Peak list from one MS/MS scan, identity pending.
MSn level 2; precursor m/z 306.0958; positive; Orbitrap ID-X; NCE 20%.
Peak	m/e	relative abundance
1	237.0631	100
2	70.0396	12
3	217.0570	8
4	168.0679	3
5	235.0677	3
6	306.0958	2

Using [M+H]+, the arithmetic 306.0958 - 1.0073 gives 305.0885 Da for M.
How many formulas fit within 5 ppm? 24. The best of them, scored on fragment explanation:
C14H10F3N5 -1.0 ppm, 97%
C9H16N5O5P -1.3 ppm, 97%
C9H16FN7S2 -2.4 ppm, 100%
C11H11F4N5O -4.8 ppm, 100%
Tied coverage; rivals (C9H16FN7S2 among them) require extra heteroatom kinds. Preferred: C14H10F3N5, -1.0 ppm, RDBE 11.
Top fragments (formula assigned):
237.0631 C12H8F3N2+, loss of C2H3N3
217.0570 C12H7F2N2+, loss of C2H4FN3
70.0396 C2H4N3+, loss of C12H7F3N2
Substructures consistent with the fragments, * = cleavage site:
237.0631 *N=Cc1cccn1-c1cccc(C(F)(F)F)c1
70.0396 *n1cnnc1
Formula C14H10F3N5 - structure c1cc(C=Nn2cnnc2)n(-c2cccc(C(F)(F)F)c2)c1.
